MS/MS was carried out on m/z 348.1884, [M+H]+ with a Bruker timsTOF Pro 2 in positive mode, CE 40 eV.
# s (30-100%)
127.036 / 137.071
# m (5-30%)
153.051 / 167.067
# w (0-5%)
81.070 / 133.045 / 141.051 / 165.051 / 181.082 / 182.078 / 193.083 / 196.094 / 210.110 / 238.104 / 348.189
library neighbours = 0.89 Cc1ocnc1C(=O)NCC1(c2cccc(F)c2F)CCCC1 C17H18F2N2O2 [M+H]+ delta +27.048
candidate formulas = C19H23F2N3O (+0.6 ppm), C21H27ClFN (-1.4 ppm), C16H30ClN3OS (+3.8 ppm), C18H28ClF2NO (-4.7 ppm); 35 CHNOPSFCl formulas within 10 ppm
formula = C19H23F2N3O
rdbe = 9
smiles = Cc1nn(C)c(C)c1C(=O)N1CCC(Cc2ccc(F)c(F)c2)CC1
name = 4-[(3,4-difluorophenyl)methyl]-1-(1,3,5-trimethyl-1H-pyrazole-4-carbonyl)piperidine
